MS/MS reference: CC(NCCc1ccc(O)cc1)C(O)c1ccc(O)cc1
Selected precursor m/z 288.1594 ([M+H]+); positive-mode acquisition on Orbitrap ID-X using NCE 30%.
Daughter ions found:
93.0698=24  121.0648=999  133.0649=25  150.0914=604  270.1493=236
